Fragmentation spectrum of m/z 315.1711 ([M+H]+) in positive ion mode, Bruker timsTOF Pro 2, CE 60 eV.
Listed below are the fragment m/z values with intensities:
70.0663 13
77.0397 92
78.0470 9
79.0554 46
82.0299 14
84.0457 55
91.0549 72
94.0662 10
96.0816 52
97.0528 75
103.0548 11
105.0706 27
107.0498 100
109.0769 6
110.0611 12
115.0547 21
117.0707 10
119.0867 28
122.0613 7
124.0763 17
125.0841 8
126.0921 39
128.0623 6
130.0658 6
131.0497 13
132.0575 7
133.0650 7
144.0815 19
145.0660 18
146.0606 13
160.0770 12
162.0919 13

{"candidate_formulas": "C18H22N2O3 (+2.5 ppm), C8H23FN8O2S (-3.3 ppm), C10H26N4O5S (+4.6 ppm), C13H28FO5P (-6.4 ppm); 35 CHNOPSFCl formulas within 10 ppm", "formula": "C18H22N2O3", "diagnostic_ions": "91.0549 = benzyl/tropylium, 77.0397 = phenyl", "smiles": "CCCc1nc(C)c(C(=O)N2Cc3ccccc3OCC2C)o1"}
